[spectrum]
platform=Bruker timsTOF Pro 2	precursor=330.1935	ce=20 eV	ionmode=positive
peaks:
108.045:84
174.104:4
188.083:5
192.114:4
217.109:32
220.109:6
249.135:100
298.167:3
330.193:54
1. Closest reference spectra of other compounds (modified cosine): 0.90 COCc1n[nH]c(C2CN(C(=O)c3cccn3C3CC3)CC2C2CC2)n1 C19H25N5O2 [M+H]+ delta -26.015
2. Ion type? [M+H]+
3. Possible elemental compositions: C11H29Cl2N7 (+0.2 ppm), C17H23N5O2 (+3.2 ppm), C14H24F5N3 (-8.6 ppm); 25 CHNOPSFCl formulas within 10 ppm
4. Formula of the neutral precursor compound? C17H23N5O2
5. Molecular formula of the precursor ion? C17H24N5O2+
6. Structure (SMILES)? c1ccn(C)c1C(=O)N1CC(c2nc(COC)n[nH]2)C(C2CC2)C1
